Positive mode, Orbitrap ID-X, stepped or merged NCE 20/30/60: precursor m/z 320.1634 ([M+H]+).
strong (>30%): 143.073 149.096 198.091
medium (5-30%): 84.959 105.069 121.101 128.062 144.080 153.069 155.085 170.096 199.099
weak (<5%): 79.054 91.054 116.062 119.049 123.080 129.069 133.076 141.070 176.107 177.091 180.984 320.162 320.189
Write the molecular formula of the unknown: C21H21NO2
Peak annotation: 198.091 C13H12NO+; 170.096 C12H12N+; 149.096 C10H13O+; 143.073 C10H9N+; 105.069 C8H9+
Give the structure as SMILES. c1cc(OC(C)C(=O)Nc2ccc3ccccc3c2)c(C)cc1C
